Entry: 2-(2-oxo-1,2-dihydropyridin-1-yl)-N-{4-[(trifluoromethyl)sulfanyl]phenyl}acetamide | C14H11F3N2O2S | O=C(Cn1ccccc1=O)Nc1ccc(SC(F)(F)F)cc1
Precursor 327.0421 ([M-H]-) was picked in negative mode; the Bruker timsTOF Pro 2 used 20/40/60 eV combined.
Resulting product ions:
# 30-100%
150.002; 327.043
# 5-30%
94.031; 108.046; 122.007; 123.015; 192.010; 258.047
# 0-5%
257.038
Collision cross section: 171.9
